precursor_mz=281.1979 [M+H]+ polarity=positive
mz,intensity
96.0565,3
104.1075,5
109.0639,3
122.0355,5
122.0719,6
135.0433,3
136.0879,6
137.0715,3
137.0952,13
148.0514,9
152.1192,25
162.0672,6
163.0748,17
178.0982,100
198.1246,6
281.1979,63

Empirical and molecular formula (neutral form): C14H24N4O2
Notes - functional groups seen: methoxy, urea, pyrimidine
SMILES: CCC(COC)NC(=O)Nc1cnc(C(C)(C)C)nc1
MS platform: Bruker timsTOF Pro 2
Which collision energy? 20/40/60 eV combined
Collision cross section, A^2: 173.8
